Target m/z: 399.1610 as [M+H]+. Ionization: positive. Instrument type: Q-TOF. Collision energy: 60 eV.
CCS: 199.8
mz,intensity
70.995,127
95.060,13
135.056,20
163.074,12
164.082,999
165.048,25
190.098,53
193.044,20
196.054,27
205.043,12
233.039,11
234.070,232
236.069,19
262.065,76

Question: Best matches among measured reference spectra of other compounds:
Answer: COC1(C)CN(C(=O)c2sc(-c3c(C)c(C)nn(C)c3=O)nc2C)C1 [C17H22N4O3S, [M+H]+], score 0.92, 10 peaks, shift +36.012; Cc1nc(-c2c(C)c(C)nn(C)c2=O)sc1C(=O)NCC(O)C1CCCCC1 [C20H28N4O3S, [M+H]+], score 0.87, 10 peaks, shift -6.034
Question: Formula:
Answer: C19H22N6O2S
Question: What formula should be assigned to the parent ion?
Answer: C19H23N6O2S+
Question: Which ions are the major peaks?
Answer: 262.065 C12H12N3O2S+, 234.070 C11H12N3OS+, 164.082 C8H10N3O+
Question: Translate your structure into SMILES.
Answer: Cc1cnn(C2CN(C(=O)c3sc(-c4c(C)c(C)nn(C)c4=O)nc3C)C2)c1
